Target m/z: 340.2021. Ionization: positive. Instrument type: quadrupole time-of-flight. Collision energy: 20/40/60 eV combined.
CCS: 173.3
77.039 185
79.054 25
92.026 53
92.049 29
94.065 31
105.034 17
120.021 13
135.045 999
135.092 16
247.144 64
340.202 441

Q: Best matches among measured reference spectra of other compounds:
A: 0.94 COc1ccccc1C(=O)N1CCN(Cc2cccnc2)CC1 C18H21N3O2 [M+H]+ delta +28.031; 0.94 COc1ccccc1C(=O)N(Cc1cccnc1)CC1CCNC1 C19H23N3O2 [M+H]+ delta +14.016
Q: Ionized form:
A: [M+H]+
Q: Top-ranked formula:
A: C20H25N3O2
Q: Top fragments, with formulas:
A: 247.144 C14H19N2O2+, 135.045 C8H7O2+, 77.039 C6H5+
Q: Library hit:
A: {[1-(2-methoxybenzoyl)pyrrolidin-3-yl]methyl}(methyl)[(pyridin-3-yl)methyl]amine
Q: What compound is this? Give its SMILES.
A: COc1ccccc1C(=O)N1CCC(CN(C)Cc2cccnc2)C1
